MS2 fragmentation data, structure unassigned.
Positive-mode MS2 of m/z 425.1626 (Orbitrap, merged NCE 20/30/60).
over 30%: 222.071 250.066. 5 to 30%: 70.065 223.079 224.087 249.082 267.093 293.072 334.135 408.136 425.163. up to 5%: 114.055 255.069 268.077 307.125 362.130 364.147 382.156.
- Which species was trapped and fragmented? [M+H]+
- So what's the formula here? C22H21FN4O4
- SMILES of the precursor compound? NC(=O)NCCCC(NC(=O)c1cc(-c2ccc(F)cc2)nc2ccccc12)C(=O)O
- Molecule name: EiM08-22274
